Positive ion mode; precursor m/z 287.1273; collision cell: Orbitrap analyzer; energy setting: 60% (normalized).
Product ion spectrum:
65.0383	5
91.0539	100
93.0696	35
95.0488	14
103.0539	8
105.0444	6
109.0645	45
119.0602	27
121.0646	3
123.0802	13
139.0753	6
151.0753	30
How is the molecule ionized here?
[M+H]+
Best-matching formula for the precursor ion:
C17H19O4+
Exercise: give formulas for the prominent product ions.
151.0753 C9H11O2+; 139.0753 C8H11O2+; 123.0802 C8H11O+; 109.0645 C7H9O+; 103.0539 C8H7+; 95.0488 C6H7O+; 93.0696 C7H9+; 91.0539 C7H7+
What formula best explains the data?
C17H18O4
Record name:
Cochinchinenin A
What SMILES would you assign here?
O=C(CCc1c(OC)cccc1OC)c1ccc(O)cc1
